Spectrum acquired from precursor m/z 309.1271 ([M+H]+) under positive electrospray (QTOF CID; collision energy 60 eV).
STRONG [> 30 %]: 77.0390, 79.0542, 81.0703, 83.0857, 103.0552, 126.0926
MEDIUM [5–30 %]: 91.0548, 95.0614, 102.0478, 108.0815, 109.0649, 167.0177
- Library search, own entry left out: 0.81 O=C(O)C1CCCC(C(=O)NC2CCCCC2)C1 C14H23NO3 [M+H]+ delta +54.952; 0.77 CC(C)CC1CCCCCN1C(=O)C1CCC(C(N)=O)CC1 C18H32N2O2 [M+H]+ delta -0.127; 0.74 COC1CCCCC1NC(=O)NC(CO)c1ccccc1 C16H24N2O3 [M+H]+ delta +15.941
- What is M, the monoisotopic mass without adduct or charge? 308.1195
- Formula: C15H20N2O3S
- Note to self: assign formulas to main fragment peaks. 126.0926 C7H12NO+, 109.0649 C7H9O+, 108.0815 C7H10N+, 103.0552 C8H7+, 83.0857 C6H11+, 81.0703 C6H9+, 79.0542 C6H7+, 77.0390 C6H5+
- Marker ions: 91.0548 = benzyl/tropylium, 77.0390 = phenyl
- Resolved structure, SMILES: NC(=O)C1CCC(NC2CS(=O)(=O)c3ccccc32)CC1
